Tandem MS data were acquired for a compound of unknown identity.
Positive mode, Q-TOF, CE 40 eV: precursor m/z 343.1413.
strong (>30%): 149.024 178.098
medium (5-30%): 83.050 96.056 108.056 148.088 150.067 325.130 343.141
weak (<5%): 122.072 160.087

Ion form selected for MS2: [M+H]+. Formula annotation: C17H18N4O4. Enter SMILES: O=C(NC1CCOCC1Nc1ccncn1)c1cccc2c1OCO2.
